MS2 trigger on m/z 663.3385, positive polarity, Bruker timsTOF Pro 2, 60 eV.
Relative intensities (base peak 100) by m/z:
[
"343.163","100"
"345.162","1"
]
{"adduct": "[2M+Na]+", "formula": "C17H24N2O4", "precursor_ion": "C34H48N4NaO8+", "rdbe": "7"}
